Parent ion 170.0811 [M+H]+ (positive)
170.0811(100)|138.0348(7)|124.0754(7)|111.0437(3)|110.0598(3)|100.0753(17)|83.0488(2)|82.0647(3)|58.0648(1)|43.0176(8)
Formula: C8H11NO3
Rdbe: 4
Groups: carboxylic acid
Name: 2-(dimethyl-1,2-oxazol-4-yl)propanoic acid
Smiles: C(=O)(O)C(C)c1c(C)noc1C
Instrument: Orbitrap ID-X
Collision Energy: 20% (normalized)
